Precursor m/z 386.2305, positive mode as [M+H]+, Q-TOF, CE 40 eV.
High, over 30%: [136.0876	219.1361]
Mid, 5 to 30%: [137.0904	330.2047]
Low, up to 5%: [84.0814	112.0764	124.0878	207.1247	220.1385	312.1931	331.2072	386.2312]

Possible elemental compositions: C17H36ClNO6 (+0.3 ppm), C19H27N7O2 (+1.6 ppm), C24H32FNS (-1.9 ppm), C17H37FNO3PS (+4.3 ppm), C23H31NO4 (-5.4 ppm); 46 CHNOPSFCl formulas within 10 ppm. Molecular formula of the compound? C19H27N7O2. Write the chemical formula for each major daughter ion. 330.2047 C16H24N7O+; 219.1361 C10H15N6+; 207.1247 C10H15N4O+; 136.0876 C7H10N3+; 112.0764 C6H10NO+. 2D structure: CCC(=O)N1CCCC(C(=O)Nc2cnn(Cc3nnc4n3CCCC4)c2)C1.
